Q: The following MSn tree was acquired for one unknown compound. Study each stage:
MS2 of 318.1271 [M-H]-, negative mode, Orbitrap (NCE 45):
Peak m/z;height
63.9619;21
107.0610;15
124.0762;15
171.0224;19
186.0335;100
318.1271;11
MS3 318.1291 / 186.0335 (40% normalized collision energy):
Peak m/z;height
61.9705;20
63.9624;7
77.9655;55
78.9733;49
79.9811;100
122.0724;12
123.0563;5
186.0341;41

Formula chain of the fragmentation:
C16H20N3O2S-, minus C10H12 gives C6H8N3O2S-
FORMULA	C16H21N3O2S
SMILES	Cc1cc(S(=O)(=O)NC(C)CCc2ccccc2)cnc1N
